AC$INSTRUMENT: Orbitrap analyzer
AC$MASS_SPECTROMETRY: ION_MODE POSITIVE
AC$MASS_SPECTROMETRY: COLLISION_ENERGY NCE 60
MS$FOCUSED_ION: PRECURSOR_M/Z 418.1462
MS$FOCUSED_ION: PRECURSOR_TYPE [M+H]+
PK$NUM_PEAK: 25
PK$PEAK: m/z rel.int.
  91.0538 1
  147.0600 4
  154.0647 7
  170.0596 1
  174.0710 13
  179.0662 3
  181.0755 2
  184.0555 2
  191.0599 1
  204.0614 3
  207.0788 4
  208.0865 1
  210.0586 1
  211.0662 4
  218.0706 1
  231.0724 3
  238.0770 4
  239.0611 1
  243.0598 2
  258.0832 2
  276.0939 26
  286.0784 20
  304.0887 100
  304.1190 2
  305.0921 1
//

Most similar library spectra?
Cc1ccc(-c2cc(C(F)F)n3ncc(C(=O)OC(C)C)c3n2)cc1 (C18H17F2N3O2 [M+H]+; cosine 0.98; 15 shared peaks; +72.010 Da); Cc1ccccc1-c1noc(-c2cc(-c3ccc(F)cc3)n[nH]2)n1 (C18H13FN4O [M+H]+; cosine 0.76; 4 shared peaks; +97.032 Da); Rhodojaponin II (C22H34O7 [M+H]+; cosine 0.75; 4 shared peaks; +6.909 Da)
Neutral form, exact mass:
417.1401
Candidate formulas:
C11H25F5N5O2PS (+0.6 ppm), C9H24Cl2F3N9O2 (+1.7 ppm), C23H17F2N5O (-2.9 ppm), C11H23F4N3O9 (+4.5 ppm), C19H29Cl2N3OS (-4.6 ppm); 80 CHNOPSFCl formulas within 5 ppm
Formula:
C23H17F2N5O
Give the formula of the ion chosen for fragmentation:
C23H18F2N5O+
Major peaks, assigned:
286.0784 C15H10F2N3O+, 238.0770 C14H9FN3+, 207.0788 C13H9N3+
Functional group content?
benzene ring; imidazole; pyrazole; pyrimidine
Common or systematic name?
7-(difluoromethyl)-3-[(2-methyl-1H-benzimidazol-1-yl)carbonyl]-5-(4-methylphenyl)pyrazolo[1,5-a]pyrimidine
Which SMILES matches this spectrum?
Cc1ccc(-c2cc(C(F)F)n3ncc(C(=O)n4c(C)nc5ccccc54)c3n2)cc1
